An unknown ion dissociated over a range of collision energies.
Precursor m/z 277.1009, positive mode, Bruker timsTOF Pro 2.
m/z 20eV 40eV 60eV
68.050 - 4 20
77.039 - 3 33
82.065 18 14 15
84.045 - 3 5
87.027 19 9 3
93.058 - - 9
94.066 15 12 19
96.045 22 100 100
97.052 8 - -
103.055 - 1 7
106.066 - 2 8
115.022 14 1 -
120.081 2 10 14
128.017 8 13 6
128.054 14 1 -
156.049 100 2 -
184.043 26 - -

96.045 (C5H6NO+) becomes the base peak at high energy, while 156.049 (C7H10NOS+) holds that role at low energy.
ADDUCT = [M+H]+
FORMULA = C14H16N2O2S
SMILES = S(Cc1cc(C)no1)C(C)C(=O)Nc1ccccc1
